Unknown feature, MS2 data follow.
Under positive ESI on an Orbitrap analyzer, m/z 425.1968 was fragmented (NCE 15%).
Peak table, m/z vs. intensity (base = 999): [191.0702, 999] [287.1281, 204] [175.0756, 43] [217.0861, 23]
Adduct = [M+H]+
Neutral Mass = 424.1886
Precursor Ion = C25H29O6+
Fragments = 287.1281 C17H19O4+; 191.0702 C11H11O3+; 175.0756 C11H11O2+
Formula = C25H28O6
Rdbe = 12
Groups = ketone, methoxy, benzene ring
Smiles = C(=O)(C=Cc1ccc(OC)c(OC)c1)C(C)(C)C(=O)C=Cc1ccc(OC)c(OC)c1
Name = FLLL31
